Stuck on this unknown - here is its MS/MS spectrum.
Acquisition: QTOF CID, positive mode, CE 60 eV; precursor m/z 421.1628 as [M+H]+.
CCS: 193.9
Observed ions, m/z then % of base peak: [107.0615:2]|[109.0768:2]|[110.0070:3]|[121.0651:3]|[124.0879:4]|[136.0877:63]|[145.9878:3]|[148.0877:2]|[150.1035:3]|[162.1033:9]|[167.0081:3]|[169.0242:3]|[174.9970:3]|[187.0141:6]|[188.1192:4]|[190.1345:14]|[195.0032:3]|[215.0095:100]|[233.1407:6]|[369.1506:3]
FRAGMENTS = 233.1407 C12H17N4O+; 215.0095 C8H5F2N2OS+; 195.0032 C8H4FN2OS+; 187.0141 C7H5F2N2S+; 174.9970 C8H3N2OS+
FORMULA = C19H22F2N6OS
RDBE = 11
GROUPS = amide, aniline nitrogen, piperidine, thiophene, pyrazole, pyrimidine
SMILES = CCc1cc(N2CCC(NC(=O)c3cc4c(C(F)F)nn(C)c4s3)CC2)ncn1
